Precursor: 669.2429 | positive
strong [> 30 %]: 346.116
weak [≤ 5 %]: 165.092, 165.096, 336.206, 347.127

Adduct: [2M+Na]+
Formula: C18H17N3O3
Precursor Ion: C36H34N6NaO6+
Groups: amide, benzene ring, pyridine, furan
Smiles: CCNC(=O)c1cccc(NC(=O)c2cc3nc(C)ccc3o2)c1
Instrument: Bruker timsTOF Pro 2
Collision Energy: 20/40/60 eV combined
Ccs: 262.1
